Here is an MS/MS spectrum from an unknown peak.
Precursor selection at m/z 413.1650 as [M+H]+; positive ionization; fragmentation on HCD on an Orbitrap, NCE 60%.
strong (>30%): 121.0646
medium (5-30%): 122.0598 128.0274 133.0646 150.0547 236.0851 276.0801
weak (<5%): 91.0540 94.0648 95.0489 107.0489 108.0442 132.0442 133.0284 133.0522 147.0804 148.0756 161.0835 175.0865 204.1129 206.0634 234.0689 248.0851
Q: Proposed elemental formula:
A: C21H24N4O3S
Q: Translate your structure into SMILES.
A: CCOc1ccc(NC(=O)CSc2nnc(Cc3ccc(OC)cc3)n2C)cc1
